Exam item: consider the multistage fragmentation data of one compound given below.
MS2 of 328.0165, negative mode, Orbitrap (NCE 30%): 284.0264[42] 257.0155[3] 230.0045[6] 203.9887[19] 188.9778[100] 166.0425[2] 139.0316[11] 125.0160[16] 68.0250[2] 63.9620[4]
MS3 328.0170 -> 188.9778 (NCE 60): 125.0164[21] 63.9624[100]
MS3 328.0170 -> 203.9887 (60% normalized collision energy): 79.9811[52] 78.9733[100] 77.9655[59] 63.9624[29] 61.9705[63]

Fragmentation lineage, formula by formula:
C12H11ClN3O4S- -(C5H5N3O2)-> C7H6ClO2S-
C12H11ClN3O4S- -(C5H4N2O2)-> C7H7ClNO2S-
Determine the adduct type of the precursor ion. [M-H]-
Give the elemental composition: C12H12ClN3O4S
In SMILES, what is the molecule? c1cc(S(=O)(=O)Nc2cnn(CC(=O)O)c2)c(C)cc1Cl
